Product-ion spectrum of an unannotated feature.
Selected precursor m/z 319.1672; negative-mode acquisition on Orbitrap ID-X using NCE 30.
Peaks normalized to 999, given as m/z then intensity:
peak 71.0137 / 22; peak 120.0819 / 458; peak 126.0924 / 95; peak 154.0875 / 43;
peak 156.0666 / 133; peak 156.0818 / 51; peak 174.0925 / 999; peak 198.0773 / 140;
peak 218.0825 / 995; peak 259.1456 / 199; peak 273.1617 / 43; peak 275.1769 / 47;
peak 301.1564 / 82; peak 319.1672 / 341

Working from [M-H]-: M = 319.1672 + 1.0073 = 320.1745 Da.
11 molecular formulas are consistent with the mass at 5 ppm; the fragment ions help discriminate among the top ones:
C10H24N8O2S +0.6 ppm, 62%
C14H25FN2O5 -0.9 ppm, 32%
C17H24N2O4 +2.7 ppm, 100%
C15H26F2N2OS +3.4 ppm, 58%
The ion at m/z 174.0925 discriminates the candidates: C17H24N2O4 gives C11H12NO-, while C10H24N8O2S offers no subformula.
Selected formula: C17H24N2O4 (error +2.7 ppm, RDBE 7).
With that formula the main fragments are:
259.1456 C15H19N2O2-, loss of C2H4O2
218.0825 C12H12NO3-, loss of C5H11NO
198.0773 C9H12NO4-, loss of C8H11N
174.0925 C11H12NO-, loss of C6H11NO3
120.0819 C8H10N-, loss of C9H13NO4
Bond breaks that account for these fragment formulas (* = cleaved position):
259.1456 *Cc1ccccc1NC(=O)CC(*)NCC1CCCO1
218.0825 *C(CC(=O)Nc1ccccc1CC)C(=O)O
198.0773 *C(=O)CC(NCC1CCCO1)C(=O)O
174.0925 *C(*)CC(=O)Nc1ccccc1CC
This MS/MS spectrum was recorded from O1CCCC1CNC(CC(=O)Nc1ccccc1CC)C(=O)O, which has the formula C17H24N2O4.
